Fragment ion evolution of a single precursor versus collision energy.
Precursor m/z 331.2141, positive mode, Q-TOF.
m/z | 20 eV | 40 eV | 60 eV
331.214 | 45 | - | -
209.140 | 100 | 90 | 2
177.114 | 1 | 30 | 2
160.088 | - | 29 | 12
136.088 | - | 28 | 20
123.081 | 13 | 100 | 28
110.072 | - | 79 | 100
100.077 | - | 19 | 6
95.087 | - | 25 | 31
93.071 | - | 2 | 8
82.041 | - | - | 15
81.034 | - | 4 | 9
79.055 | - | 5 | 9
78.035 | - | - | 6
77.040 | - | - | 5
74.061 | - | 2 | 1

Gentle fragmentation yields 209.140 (C10H17N4O+) as the main ion, while stronger fragmentation makes 110.072 (C5H8N3+) the main ion.
Adduct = [M+H]+
Fragments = 209.140 C10H17N4O+; 177.114 C9H13N4+; 160.088 C9H10N3+; 136.088 C7H10N3+; 123.081 C8H11O+; 110.072 C5H8N3+; 100.077 C5H10NO+; 95.087 C7H11+
Formula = C18H26N4O2
Smiles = COC1CC(c2nc(C3CC3)n[nH]2)N(C(=O)C=C2CCCCC2)C1
